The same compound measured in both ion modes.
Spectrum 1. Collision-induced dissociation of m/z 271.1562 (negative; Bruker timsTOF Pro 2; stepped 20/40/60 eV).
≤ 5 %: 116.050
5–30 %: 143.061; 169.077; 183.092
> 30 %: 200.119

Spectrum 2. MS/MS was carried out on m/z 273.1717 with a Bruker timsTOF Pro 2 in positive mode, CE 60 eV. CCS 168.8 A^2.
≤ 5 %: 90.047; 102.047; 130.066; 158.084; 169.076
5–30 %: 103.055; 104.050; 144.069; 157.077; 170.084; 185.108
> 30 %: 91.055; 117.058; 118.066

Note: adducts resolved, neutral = 272.1635 from 271.1562 as [M-H]-, 272.1644 from 273.1717 as [M+H]+.
Give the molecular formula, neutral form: C15H20N4O
Formula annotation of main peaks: from the [M+H]+ precursor, 185.108 C12H13N2+, 170.084 C11H10N2+, 169.076 C11H9N2+, 157.077 C10H9N2+, 144.069 C9H8N2+
Predicted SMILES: CCNC(=O)NC(CC)c1nc(-c2ccccc2)c[nH]1
Name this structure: 3-ethyl-1-[1-(4-phenyl-1H-imidazol-2-yl)propyl]urea
